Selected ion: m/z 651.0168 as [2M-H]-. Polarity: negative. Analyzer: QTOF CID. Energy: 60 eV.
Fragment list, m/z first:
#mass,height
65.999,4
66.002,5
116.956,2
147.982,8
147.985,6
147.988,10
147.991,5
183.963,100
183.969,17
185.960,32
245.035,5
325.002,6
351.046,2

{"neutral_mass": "326.0128", "formula": "C13H11ClN2O4S", "groups": "carboxylic acid, amide, pyrrolidine, thiophene, aryl chloride", "smiles": "O=C(O)C1CCN(C(=O)c2cc(-c3ccc(Cl)s3)on2)C1", "name": "1-[5-(5-chlorothiophen-2-yl)-1,2-oxazole-3-carbonyl]pyrrolidine-3-carboxylic acid"}
